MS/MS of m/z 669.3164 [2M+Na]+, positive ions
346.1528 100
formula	C19H21N3O2
fragments	346.1528 C19H21N3NaO2+
instrument	Bruker timsTOF Pro 2
collision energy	20 eV
ccs	259.1
